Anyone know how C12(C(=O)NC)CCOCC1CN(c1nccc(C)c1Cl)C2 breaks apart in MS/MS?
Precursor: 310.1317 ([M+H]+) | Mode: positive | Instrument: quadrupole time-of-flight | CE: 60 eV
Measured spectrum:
BIG PEAKS, 30-100% at m/z 126.0114 [C6H5ClN+] 155.0377 [C7H8ClN2+].
MID-SIZE PEAKS, 5-30% at m/z 77.0396 [C6H5+] 79.0554 [C6H7+] 90.0350 [C6H4N+] 99.0004 119.0615 128.0270 [C6H7ClN+] 131.0741 142.0302 143.0380 [C6H8ClN2+] 145.0766 [C9H9N2+] 167.0381 [C8H8ClN2+] 181.0536 [C9H10ClN2+] 192.0455 193.0533 [C10H10ClN2+] 194.0605 205.0533 [C11H10ClN2+] 207.0692 [C11H12ClN2+] 217.0537 [C12H10ClN2+].
Collision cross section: 166.5
